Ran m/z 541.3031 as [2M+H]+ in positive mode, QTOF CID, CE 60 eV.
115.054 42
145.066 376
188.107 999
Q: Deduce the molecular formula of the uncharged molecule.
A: C15H18N4O
Q: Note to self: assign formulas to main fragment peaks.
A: 188.107 C12H14NO+; 145.066 C10H9O+; 115.054 C9H7+
Q: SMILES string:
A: Cc1nncn1CCNC(=O)c1cccc(C2CC2)c1
